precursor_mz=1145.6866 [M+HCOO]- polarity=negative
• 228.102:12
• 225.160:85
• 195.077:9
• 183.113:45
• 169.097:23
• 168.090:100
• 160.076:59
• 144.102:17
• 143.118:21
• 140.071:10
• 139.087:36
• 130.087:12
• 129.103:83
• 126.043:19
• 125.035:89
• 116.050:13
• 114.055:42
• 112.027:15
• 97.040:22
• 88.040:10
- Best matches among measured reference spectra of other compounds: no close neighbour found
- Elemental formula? C60H92N8O11
- Compound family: Organic acids and derivatives / Peptidomimetics
- What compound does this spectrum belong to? Aureobasidin A
- Proposed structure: CCC(C)C1NC(=O)C2CCCN2C(=O)C(Cc2ccccc2)N(C)C(=O)C(Cc2ccccc2)NC(=O)C(C(C)C)N(C)C(=O)C(C(C)CC)OC(=O)C(C(C)(C)O)N(C)C(=O)C(CC(C)C)NC(=O)C(C(C)C)N(C)C1=O
- Taxonomic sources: Aureobasidium pullulans
- Instrument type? Orbitrap ID-X
- Collision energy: NCE 60
